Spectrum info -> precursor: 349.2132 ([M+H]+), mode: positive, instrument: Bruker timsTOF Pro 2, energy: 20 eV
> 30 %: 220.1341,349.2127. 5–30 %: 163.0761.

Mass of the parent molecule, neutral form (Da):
348.2049
Elemental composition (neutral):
C19H28N2O4
Determine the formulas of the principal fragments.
220.1341 C13H18NO2+, 163.0761 C10H11O2+
From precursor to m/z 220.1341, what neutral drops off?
C6H11NO2
Structural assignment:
CC(C)(NCc1cccc2c1OCCCO2)C(=O)N1CCC(O)CC1
